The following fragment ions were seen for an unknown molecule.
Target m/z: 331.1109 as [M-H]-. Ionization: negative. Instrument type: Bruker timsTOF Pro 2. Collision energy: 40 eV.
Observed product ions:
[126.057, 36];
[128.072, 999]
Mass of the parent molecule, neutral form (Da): 332.1172
Composition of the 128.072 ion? C6H10NO2-
If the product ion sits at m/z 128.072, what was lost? C11H6FNO2
What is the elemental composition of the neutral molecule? C17H17FN2O4
double_bond_equivalents: 10
Functional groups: carboxylic acid; amide; benzene ring; piperidine; aryl fluoride
Structure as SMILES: O=C(O)C1CCCN(C(=O)Cc2coc(-c3ccc(F)cc3)n2)C1
